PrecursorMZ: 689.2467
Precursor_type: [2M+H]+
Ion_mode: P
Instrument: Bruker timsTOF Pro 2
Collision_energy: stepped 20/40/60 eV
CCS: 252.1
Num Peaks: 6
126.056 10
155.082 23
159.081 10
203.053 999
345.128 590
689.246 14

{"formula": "C18H20N2O3S", "precursor_ion": "C36H41N4O6S2+", "fragments": "203.053 C12H11OS+", "smiles": "COc1ccc(-c2csc(CNC(=O)C3CC(=O)N(C)C3)c2)cc1"}
